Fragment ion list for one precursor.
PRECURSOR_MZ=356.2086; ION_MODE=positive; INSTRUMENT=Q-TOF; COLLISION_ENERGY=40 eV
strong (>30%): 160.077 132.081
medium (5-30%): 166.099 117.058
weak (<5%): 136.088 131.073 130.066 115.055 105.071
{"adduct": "[M+H]+", "precursor_ion": "C19H26N5O2+", "fragments": "166.099 C8H12N3O+, 160.077 C10H10NO+, 132.081 C9H10N+, 131.073 C9H9N+, 117.058 C8H7N+, 115.055 C9H7+", "formula": "C19H25N5O2", "rdbe": "10", "groups": "amide, pyridine", "smiles": "C(=O)(c1ccc(C2CC2)nc1C)N(C)CC1OCCC1c1nc(C)n[nH]1"}
